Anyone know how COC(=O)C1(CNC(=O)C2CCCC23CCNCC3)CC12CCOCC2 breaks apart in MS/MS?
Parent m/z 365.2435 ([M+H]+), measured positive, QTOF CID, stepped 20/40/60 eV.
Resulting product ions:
79.055 (23, C6H7+), 80.050 (38, C5H6N+), 82.066 (37, C5H8N+), 93.070 (30, C7H9+), 105.070 (37, C8H9+), 106.066 (23, C7H8N+), 122.097 (20, C8H12N+), 123.081 (234, C8H11O+), 148.113 (57, C10H14N+), 166.123 (999, C10H16NO+), 200.129 (65, C10H18NO3+), 365.244 (479, C20H33N2O4+)
